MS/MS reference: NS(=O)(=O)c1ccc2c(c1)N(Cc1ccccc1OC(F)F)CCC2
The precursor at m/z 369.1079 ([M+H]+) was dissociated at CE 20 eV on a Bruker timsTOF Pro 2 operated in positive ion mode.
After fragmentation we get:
over 30%:
157.047 [C8H7F2O+]
5 to 30%:
109.045 [C7H6F+]	211.054	289.128 [C17H17F2NO+]	369.109 [C17H19F2N2O3S+]
up to 5%:
243.061
Collision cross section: 177.7
